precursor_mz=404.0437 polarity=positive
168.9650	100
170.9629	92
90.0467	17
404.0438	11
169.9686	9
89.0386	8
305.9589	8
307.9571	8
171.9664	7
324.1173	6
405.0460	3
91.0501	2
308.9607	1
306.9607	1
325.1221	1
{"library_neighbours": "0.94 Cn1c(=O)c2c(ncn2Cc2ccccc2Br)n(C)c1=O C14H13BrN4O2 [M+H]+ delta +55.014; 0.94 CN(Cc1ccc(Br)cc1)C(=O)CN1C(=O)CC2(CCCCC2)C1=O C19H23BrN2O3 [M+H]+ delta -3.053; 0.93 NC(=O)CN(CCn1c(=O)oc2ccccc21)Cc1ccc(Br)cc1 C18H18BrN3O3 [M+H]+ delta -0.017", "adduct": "[M+H]+", "formula": "C18H18BrN3OS", "precursor_ion": "C18H19BrN3OS+", "rdbe": "11", "name": "2-{[(4-bromophenyl)methyl]sulfanyl}-N-(2-cyano-2,2-dimethylethyl)pyridine-3-carboxamide", "smiles": "CC(C)(C#N)CNC(=O)c1cccnc1SCc1ccc(Br)cc1", "instrument": "Bruker timsTOF Pro 2", "collision_energy": "20/40/60 eV combined", "ccs": "188.9"}
